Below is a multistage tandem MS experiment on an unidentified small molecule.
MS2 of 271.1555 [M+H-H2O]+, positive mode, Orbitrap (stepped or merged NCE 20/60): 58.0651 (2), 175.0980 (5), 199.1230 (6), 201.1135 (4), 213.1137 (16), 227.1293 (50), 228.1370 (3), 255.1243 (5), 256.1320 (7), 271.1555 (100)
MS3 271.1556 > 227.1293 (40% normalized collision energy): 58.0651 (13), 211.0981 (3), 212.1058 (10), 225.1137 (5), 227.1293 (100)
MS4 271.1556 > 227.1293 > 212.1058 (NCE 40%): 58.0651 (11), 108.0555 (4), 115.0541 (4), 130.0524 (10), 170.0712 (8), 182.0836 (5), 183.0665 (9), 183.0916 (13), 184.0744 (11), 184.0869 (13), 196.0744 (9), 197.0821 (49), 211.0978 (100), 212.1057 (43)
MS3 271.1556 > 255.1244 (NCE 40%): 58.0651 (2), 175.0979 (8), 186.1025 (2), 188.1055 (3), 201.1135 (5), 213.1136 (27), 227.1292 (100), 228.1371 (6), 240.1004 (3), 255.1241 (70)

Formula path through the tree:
C15H19N4O+ -(C2H4O)-> C13H15N4+ -(CH3)-> C12H12N4+
C15H19N4O+ -(CH4)-> C14H15N4O+
Q: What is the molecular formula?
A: C15H20N4O2
Q: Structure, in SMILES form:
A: CNCCN(C)C(=O)c1cn[nH]c1-c1ccc(OC)cc1
